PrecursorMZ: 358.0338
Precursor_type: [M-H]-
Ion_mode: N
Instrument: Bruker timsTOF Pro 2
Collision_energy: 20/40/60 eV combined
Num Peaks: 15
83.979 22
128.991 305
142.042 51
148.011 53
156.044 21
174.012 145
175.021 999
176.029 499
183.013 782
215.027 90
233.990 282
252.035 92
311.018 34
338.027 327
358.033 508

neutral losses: FH (hydrogen fluoride) to 338.027
formula: C16H11ClFN5S
smiles: Fc1cccc(Cl)c1CNc1nn2cc(-c3cccnc3)nc2s1
